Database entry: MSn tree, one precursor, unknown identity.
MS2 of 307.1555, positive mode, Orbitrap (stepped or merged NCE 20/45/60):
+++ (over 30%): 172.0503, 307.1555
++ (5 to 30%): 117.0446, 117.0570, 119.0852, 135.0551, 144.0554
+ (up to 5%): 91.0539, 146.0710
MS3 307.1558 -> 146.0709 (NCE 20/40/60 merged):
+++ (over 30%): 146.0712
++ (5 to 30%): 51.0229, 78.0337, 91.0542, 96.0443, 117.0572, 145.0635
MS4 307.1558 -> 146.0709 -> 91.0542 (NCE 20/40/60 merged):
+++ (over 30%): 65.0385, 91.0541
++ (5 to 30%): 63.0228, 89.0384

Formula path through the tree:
C18H19N4O+ -(C10H11NO)-> C8H8N3+ -(CHN3)-> C7H7+
Which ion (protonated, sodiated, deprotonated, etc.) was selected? [M+H]+
Neutral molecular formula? C18H18N4O
Candidate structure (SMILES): c1(C)cc(C)cc(C)c1NC(=O)c1ccc(-n2cccn2)nc1
